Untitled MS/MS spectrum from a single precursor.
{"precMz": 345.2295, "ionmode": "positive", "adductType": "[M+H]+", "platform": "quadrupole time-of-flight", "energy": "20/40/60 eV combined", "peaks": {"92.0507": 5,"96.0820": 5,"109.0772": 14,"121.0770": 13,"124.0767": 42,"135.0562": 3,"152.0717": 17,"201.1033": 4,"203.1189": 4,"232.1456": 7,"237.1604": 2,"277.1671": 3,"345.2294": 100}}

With [M+H]+ as the ion type, we get M = 345.2295 - 1.0073 = 344.2222.
Candidate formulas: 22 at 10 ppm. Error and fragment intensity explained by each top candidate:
C16H29FN4O3 -0.4 ppm, 83%
C17H33N2O3P -1.9 ppm, 83%
C19H28N4O2 +2.9 ppm, 100%
C16H32N4O2S -6.9 ppm, 83%
C12H25FN10O +7.4 ppm, 79%
Record: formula C19H28N4O2; mass accuracy +2.9 ppm; RDBE 8; chosen by fragment support.
So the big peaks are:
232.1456 C13H18N3O+, loss of C6H11NO
152.0717 C8H10NO2+, loss of C11H19N3
124.0767 C7H10NO+, loss of C12H19N3O
121.0770 C7H9N2+, loss of C12H20N2O2
109.0772 C6H9N2+, loss of C13H20N2O2
For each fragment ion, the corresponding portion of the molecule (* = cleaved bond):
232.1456 *CN1CCCC(C(=O)Nc2cccc(C)n2)C1
152.0717 *C(=O)CN1CCCC(C(*)=O)C1
124.0767 *CC(=O)NC(C)C1CC1
109.0772 *Nc1cccc(C)n1
The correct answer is 1-{[(1-cyclopropylethyl)carbamoyl]methyl}-N-(6-methylpyridin-2-yl)piperidine-3-carboxamide, C19H28N4O2, SMILES Cc1cccc(NC(=O)C2CCCN(CC(=O)NC(C)C3CC3)C2)n1.
